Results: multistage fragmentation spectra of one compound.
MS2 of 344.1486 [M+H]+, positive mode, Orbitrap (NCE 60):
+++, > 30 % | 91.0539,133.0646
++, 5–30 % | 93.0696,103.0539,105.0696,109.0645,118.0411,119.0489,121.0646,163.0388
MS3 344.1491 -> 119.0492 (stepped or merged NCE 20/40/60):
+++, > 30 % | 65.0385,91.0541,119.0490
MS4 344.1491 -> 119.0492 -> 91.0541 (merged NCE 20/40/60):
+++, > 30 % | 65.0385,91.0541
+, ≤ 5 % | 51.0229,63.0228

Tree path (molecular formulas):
C19H22NO5+ -(C11H15NO4)-> C8H7O+ -(CO)-> C7H7+
Formula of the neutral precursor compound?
C19H21NO5
Putative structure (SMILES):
c1(C(=O)N(C)C(CO)c2ccc(OC)cc2)cc(C(=O)O)ccc1C
